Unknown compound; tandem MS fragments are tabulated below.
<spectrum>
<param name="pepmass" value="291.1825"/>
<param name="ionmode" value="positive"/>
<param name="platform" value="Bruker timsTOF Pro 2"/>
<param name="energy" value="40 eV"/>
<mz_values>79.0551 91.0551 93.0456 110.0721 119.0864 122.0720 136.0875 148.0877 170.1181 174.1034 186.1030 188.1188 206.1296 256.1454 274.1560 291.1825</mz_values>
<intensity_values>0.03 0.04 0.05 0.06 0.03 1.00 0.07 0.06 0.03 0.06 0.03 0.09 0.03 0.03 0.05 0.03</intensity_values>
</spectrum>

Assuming [M+H]+, subtracting the adduct gives 291.1825 - 1.0073 = 290.1752 Da for the neutral.
My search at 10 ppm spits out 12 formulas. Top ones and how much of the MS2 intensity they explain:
C8H22N10S +0.9 ppm, 69%
C15H22N4O2 +3.3 ppm, 90%
C8H19FN10O +8.6 ppm, 82%
C10H20F2N8 -9.2 ppm, 76%
Top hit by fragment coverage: C15H22N4O2 [+3.3 ppm, RDBE 7]
Fragment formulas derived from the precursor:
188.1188 C11H14N3+, loss of C4H9NO2
174.1034 C10H12N3+, loss of C5H11NO2
136.0875 C7H10N3+, loss of C8H13NO2
122.0720 C6H8N3+, loss of C9H15NO2
110.0721 C5H8N3+, loss of C10H15NO2
Fragment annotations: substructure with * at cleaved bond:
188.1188 *C(*)C1CCN(c2nccc(C)n2)CC1
174.1034 *C1CCN(c2nccc(C)n2)CC1
110.0721 *N(*)c1nccc(C)n1
Everything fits Cc1ccnc(N2CCC(C3OCCC3C(N)=O)CC2)n1, a C15H22N4O2 molecule.
